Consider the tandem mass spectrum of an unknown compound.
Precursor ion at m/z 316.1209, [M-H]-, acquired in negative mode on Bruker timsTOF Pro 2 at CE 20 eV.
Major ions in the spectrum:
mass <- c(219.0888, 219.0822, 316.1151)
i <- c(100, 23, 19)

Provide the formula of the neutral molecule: C15H16FN5O2
Annotated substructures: amide; pyridine; pyrimidine; aryl fluoride
What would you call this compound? 3-fluoro-N-[(3S,4S)-3-[(pyrimidin-4-yl)amino]oxan-4-yl]pyridine-4-carboxamide
Structure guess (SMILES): O=C(NC1CCOCC1Nc1ccncn1)c1ccncc1F
